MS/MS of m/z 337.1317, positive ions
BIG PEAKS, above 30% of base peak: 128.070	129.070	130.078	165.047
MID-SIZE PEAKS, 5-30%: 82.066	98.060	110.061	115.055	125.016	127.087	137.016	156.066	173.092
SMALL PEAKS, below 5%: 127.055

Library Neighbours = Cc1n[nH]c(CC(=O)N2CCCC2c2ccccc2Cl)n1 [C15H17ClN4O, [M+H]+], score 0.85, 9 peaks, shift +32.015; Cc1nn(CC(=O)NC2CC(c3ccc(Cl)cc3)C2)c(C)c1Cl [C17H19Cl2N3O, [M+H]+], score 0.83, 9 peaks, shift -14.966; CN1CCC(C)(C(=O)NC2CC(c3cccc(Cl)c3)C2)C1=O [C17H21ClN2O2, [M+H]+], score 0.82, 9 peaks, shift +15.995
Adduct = [M+H]+
Formula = C17H21ClN2O3
Groups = carboxylic acid, amide, secondary amine, benzene ring, piperidine, aryl chloride
Smiles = O=C(NC1(c2ccccc2Cl)CCC1)C1CCC(C(=O)O)NC1
Instrument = Bruker timsTOF Pro 2
Collision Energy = 40 eV
Ccs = 176.6
